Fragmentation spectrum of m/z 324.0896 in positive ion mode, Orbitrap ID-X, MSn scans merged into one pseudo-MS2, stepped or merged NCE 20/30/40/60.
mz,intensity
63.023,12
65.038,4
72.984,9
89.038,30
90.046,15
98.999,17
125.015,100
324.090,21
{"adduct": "[M+H]+", "formula": "C18H14ClN3O", "smiles": "N#Cc1nc(Cc2ccccc2)oc1NCc1ccccc1Cl"}
